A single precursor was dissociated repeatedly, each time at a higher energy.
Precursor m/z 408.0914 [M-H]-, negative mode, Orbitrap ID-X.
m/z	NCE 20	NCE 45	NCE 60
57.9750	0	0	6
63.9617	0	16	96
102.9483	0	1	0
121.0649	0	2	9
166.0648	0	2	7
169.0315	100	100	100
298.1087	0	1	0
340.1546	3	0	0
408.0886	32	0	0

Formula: C22H19NO5S
Smiles: CCc1ccc(S(=O)(=O)Nc2cc3c(C(=O)O)c(C)oc3c3ccccc23)cc1
